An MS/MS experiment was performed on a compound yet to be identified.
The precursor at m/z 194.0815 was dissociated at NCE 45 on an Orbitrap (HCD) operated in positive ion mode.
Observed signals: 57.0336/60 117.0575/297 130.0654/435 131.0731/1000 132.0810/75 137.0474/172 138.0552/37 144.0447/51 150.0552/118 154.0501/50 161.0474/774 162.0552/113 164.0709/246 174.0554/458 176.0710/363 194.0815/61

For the [M+H]+ case the neutral comes to 194.0815 - 1.0073 = 193.0742 Da.
Candidates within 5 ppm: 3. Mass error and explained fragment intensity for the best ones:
C10H11NO3 +1.7 ppm, 88%
C8H13F2NS +2.8 ppm, 1%
C7H12FNO4 -4.2 ppm, 1%
Flag: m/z 131.0731 has no C8H13F2NS-derived formula; C10H11NO3 gives C9H9N+.
In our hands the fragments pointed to C10H11NO3: +1.7 ppm, RDBE 6.
Top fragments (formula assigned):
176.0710 C10H10NO2+, loss of water (H2O)
161.0474 C9H7NO2+, loss of CH5O
131.0731 C9H9N+, loss of CH3O3
130.0654 C9H8N+, loss of CH4O3
117.0575 C8H7N+, loss of C2H5O3
The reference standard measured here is 2-(Oxolan-2-yl)pyridine-4-carboxylic acid, C10H11NO3, O=C(O)c1ccnc(C2CCCO2)c1.
